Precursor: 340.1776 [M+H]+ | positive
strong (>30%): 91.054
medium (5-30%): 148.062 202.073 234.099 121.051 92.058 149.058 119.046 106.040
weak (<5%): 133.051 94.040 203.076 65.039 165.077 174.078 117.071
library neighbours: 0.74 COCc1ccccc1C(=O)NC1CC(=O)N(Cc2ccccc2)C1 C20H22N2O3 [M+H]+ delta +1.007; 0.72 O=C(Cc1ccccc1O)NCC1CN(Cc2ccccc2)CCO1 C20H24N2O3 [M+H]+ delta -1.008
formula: C18H21N5O2
diagnostic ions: 91.054 = benzyl/tropylium
smiles: c1(-c2cnc(COC)nc2N)noc(C(CC)Cc2ccccc2)n1
instrument: Bruker timsTOF Pro 2
collision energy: 60 eV
ccs: 184.3
